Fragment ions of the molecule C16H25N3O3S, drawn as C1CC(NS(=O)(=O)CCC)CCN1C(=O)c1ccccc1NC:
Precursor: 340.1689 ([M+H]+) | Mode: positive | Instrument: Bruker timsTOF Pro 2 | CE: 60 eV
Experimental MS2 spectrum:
{"masses": [134.060, 132.045, 116.050, 107.049, 106.065, 105.034, 104.050, 91.055, 89.039, 79.055, 77.039], "heights": [935, 122, 979, 22, 999, 75, 23, 702, 115, 449, 848]}
